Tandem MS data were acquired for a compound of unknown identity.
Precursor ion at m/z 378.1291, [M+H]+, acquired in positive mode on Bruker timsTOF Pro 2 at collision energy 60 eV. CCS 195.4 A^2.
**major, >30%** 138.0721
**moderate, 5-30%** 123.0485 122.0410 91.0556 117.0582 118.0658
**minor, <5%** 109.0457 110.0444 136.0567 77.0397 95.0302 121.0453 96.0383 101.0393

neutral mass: 377.1209
precursor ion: C18H21FN3O3S+
fragments: 138.0721 C8H9FN+; 122.0410 C7H5FN+; 109.0457 C7H6F+
diagnostic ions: 109.0457 = fluorobenzyl
formula: C18H20FN3O3S
rdbe: 10
groups: amide, aniline nitrogen, sulfonamide, benzene ring, aryl fluoride
smiles: CC1Cc2cc(S(N)(=O)=O)ccc2N1C(=O)CN(C)c1ccccc1F
